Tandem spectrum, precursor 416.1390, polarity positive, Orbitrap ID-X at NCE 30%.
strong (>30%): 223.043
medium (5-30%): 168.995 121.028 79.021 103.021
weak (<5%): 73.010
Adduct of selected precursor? [M+H]+
Formula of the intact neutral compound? C19H21N5O4S
Q: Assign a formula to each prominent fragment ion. 223.043 C11H11O3S+, 168.995 C7H5O3S+, 79.021 C2H7OS+
Identify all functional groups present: amide; sulfone; nitrile; benzene ring; morpholine; pyrazole
Structure, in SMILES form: N#Cc1c(N2CCOCC2)n[nH]c1NC(=O)c1ccc(S(=O)(=O)CC2CC2)cc1
